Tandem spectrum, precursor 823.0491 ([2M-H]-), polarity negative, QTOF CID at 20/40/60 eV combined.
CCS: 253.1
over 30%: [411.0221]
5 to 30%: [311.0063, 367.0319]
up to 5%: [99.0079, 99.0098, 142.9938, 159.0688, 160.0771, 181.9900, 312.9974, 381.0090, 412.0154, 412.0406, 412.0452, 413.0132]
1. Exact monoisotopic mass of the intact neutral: 412.0296
2. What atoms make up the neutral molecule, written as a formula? C17H14ClFN2O5S
3. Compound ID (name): 1-{4-[(3-chloro-2-fluorophenyl)sulfamoyl]phenyl}-5-oxopyrrolidine-3-carboxylic acid
4. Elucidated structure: O=C(O)C1CC(=O)N(c2ccc(S(=O)(=O)Nc3cccc(Cl)c3F)cc2)C1
